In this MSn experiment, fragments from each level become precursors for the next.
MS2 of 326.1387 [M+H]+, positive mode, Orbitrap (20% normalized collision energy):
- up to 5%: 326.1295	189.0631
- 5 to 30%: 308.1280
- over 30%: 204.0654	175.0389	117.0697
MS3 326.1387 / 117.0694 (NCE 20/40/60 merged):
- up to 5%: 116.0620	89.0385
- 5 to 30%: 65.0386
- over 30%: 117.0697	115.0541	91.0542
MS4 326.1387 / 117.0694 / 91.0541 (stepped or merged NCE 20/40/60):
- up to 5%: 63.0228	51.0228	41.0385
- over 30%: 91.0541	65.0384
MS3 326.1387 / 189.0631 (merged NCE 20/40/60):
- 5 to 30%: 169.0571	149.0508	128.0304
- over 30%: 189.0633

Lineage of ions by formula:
C19H20NO4+, minus C10H11NO4 gives C9H9+, minus C2H2 gives C7H7+
formula: C19H19NO4
smiles: COc1cccc2cc(C(=O)NCCC(O)c3ccccc3)oc12
